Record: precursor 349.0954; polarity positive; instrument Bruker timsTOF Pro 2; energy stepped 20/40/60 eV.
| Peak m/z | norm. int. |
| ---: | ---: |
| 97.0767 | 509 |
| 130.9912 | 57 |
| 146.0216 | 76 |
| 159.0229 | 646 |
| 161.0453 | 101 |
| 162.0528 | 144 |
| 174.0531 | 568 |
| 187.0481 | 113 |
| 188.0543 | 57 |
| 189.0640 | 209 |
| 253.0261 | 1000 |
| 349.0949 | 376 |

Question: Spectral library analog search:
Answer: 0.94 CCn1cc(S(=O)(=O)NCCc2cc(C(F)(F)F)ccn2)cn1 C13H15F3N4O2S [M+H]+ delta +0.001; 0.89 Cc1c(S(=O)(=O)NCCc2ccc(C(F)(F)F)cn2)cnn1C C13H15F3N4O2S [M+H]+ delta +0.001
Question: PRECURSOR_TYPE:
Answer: [M+H]+
Question: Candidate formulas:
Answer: C10H16F4N4O3S (+0.6 ppm), C11H21FO9S (-2.6 ppm), C13H15F3N4O2S (+3.9 ppm); 109 CHNOPSFCl formulas within 10 ppm
Question: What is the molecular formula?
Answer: C13H15F3N4O2S
Question: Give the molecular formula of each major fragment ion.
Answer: 253.0261 C8H8F3N2O2S+; 174.0531 C8H7F3N+; 97.0767 C5H9N2+
Question: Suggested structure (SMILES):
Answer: CCn1cc(S(=O)(=O)NCCc2ccc(C(F)(F)F)cn2)cn1
Question: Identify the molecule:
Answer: 1-ethyl-N-{2-[5-(trifluoromethyl)pyridin-2-yl]ethyl}-1H-pyrazole-4-sulfonamide
